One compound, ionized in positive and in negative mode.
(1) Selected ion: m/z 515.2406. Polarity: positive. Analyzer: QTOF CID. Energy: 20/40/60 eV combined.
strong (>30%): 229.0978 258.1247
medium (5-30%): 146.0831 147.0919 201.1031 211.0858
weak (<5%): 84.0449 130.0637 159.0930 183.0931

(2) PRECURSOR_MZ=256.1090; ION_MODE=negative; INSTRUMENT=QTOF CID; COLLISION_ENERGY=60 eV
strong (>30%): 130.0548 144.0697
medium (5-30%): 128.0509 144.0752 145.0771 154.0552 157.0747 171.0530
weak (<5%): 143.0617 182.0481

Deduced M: 257.1167 from 515.2406 as [2M+H]+, 257.1163 from 256.1090 as [M-H]-.
- From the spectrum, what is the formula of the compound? C14H15N3O2
- Determine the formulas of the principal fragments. from the [M-H]- precursor, 154.0552 C10H6N2-; 145.0771 C9H9N2-; 144.0697 C9H8N2-; 130.0548 C8H6N2-; 128.0509 C9H6N-
- Assigned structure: Cc1cc2cc(NC(=O)C3CNC(=O)C3)ccc2[nH]1
